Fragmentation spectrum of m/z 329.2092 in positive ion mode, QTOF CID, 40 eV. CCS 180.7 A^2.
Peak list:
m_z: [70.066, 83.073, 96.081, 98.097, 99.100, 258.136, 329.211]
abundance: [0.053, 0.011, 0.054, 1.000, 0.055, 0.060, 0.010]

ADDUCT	[M+H]+
NEUTRAL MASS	328.2012
PRECURSOR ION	C17H25N6O+
FRAGMENTS	258.136 C13H16N5O+; 98.097 C6H12N+; 96.081 C6H10N+; 70.066 C4H8N+
DIAGNOSTIC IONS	70.066 = pyrrolinium (proline/pyrrolidine immonium)
FORMULA	C17H24N6O
RDBE	9
GROUPS	amide, tertiary amine, piperidine, pyrrolidine, pyrazole, pyrimidine
SMILES	C(=O)(NC1CCN(C2CCN(C)CC2)C1)c1cc2ncccn2n1
